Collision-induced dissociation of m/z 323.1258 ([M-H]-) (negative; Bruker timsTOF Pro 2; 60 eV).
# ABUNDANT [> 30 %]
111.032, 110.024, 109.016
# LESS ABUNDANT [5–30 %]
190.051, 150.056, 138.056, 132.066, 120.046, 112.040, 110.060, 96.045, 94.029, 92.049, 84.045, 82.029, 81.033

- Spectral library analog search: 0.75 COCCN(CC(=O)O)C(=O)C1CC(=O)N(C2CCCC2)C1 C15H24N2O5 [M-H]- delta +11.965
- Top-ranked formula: C15H20N2O6
- Interpreted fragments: 190.051 C10H8NO3-; 112.040 C5H6NO2-; 110.060 C6H8NO-; 110.024 C5H4NO2-; 96.045 C5H6NO-; 94.029 C5H4NO-; 82.029 C4H4NO-; 81.033 C5H5O-
- Substructure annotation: carboxylic acid, amide, lactam, methoxy, furan
- Structure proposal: COCCN(CC(=O)O)C(=O)C1CC(=O)N(Cc2ccco2)C1
